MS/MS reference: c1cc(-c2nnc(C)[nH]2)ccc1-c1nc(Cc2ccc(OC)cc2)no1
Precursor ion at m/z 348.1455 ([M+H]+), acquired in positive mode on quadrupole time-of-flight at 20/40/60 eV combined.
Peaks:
77.0398 = 61; 78.0473 = 42; 90.0349 = 39; 91.0541 = 69; 117.0459 = 45; 121.0658 = 999; 158.0720 = 253; 186.0673 = 506; 242.1045 = 21; 348.1464 = 766
